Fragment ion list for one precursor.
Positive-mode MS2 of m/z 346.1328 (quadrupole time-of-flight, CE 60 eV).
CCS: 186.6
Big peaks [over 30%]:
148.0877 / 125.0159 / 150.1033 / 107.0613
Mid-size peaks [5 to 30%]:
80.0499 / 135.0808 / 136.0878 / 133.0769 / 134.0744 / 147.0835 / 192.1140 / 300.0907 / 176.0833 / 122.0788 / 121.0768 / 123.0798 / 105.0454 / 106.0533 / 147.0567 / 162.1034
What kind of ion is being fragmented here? [M+H]+. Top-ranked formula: C18H20ClN3O2. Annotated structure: Cc1nc(N2CCOCC2)ccc1NC(=O)Cc1ccccc1Cl.
